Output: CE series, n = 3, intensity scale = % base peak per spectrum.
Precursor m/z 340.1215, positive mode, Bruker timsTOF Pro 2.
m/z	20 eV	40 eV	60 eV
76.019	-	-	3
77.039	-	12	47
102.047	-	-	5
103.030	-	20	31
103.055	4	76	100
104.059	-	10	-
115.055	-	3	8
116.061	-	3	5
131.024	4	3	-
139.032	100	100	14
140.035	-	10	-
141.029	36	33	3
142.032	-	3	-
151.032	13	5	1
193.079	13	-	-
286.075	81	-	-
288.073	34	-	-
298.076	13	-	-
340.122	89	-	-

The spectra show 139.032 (C8H8Cl+) as the strongest signal at low energy, with 103.055 (C8H7+) taking its place at high energy.
Selected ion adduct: [M+H]+. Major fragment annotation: 298.076 C16H13ClN3O+; 286.075 C15H13ClN3O+; 193.079 C12H14Cl+; 151.032 C9H8Cl+; 139.032 C8H8Cl+; 103.055 C8H7+; 103.030 C6H3N2+; 77.039 C6H5+. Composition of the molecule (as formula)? C19H18ClN3O. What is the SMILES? N#Cc1ccc(C(=O)N(CCc2ccc(Cl)cc2)CC2CC2)nc1.
